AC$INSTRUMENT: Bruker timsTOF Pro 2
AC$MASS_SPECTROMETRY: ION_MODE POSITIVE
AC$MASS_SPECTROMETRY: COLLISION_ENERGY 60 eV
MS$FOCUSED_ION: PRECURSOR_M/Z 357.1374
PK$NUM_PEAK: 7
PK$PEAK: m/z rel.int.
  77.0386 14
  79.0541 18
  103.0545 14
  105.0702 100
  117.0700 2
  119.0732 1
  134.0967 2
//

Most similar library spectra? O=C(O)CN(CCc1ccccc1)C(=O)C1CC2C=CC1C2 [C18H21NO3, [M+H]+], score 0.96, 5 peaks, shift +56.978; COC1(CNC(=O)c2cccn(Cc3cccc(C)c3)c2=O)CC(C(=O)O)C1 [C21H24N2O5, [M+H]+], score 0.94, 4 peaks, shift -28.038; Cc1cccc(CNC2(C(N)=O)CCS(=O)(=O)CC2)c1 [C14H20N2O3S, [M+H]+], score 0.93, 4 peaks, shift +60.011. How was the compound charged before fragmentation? [M+H]+. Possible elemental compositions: C20H21ClN2O2 (+2.7 ppm), C12H26Cl2N6S (-4.3 ppm), C13H26FN2O4PS (-9.5 ppm); 81 CHNOPSFCl formulas within 10 ppm. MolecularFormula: C20H21ClN2O2. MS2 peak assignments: 105.0702 C8H9+, 103.0545 C8H7+, 79.0541 C6H7+, 77.0386 C6H5+. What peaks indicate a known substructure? 77.0386 = phenyl. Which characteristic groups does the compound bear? amide; lactam; benzene ring; aryl chloride. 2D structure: Cc1c(Cl)cccc1NC(=O)C1CC(=O)N(CCc2ccccc2)C1. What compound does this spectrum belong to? N-(3-chloro-2-methylphenyl)-5-oxo-1-(2-phenylethyl)pyrrolidine-3-carboxamide.
